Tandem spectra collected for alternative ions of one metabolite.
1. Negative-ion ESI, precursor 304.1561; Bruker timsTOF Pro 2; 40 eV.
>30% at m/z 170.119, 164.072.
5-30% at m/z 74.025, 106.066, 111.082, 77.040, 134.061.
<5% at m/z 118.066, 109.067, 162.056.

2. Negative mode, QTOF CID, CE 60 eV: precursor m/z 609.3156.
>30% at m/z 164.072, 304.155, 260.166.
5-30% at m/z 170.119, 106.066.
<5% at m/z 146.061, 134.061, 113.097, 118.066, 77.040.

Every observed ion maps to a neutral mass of 305.1634 from 304.1561 as [M-H]-, 305.1614 from 609.3156 as [2M-H]-.
{"formula": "C17H23NO4", "fragments": "from the [2M-H]- precursor, 304.155 C17H22NO4-, 260.166 C16H22NO2-, 170.119 C9H16NO2-, 164.072 C9H10NO2-, 106.066 C7H8N-", "smiles": "CC1CCCCC1OCC(=O)NCc1cccc(C(=O)O)c1"}
